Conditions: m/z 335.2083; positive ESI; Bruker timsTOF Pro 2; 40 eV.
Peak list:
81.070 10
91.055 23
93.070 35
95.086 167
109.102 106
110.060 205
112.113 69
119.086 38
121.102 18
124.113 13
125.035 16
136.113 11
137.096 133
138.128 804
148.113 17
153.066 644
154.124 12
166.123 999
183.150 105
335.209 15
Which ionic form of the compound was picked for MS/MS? [M+H]+. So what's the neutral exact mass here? 334.2005. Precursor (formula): C17H27N4O3+. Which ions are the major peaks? 166.123 C10H16NO+, 153.066 C7H9N2O2+, 138.128 C9H16N+, 110.060 C6H8NO+, 95.086 C7H11+. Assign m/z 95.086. C7H11+. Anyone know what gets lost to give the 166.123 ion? C7H11N3O2. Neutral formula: C17H26N4O3. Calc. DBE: 7. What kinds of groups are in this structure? amide, secondary amine, pyrrolidine, pyrimidine. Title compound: N-[(1-ethyl-2,4-dioxo-1,2,3,4-tetrahydropyrimidin-5-yl)methyl]-2-azaspiro[4.5]decane-4-carboxamide. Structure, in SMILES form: CCn1cc(CNC(=O)C2CNCC23CCCCC3)c(=O)[nH]c1=O.
